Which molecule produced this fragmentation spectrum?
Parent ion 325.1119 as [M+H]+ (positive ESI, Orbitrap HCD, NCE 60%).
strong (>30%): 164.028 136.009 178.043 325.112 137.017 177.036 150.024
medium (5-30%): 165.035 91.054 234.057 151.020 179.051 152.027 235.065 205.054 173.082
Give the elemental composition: C17H16N4OS
Elucidated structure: O=C1CN(c2nc3cnccc3s2)CCN1Cc1ccccc1
